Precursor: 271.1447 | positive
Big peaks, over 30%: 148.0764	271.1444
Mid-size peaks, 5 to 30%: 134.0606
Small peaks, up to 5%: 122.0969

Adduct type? [M+H]+
Provide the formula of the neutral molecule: C16H18N2O2
Ion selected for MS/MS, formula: C16H19N2O2+
Inferred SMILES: COc1ccc(NC(=O)c2ccc(N(C)C)cc2)cc1
What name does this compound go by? 4-(dimethylamino)-N-(4-methoxyphenyl)benzamide
MS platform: Bruker timsTOF Pro 2
Energy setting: 20 eV
CCS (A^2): 165.1
